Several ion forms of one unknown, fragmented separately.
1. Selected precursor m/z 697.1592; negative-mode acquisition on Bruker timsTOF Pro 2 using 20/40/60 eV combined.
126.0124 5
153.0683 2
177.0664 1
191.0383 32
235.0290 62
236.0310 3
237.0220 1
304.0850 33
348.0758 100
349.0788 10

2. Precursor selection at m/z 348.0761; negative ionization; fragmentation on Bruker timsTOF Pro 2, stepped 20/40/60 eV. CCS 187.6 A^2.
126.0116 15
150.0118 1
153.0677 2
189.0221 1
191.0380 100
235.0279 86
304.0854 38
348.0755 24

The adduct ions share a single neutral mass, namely 349.0832 from 697.1592 as [2M-H]-; 349.0834 from 348.0761 as [M-H]-.
formula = C16H16ClN3O4
fragments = from the [M-H]- precursor, 304.0854 C15H15ClN3O2-; 191.0380 C10H8ClN2-
smiles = Cc1c(C(=O)N2CCOCC2C(=O)O)cnn1-c1cccc(Cl)c1
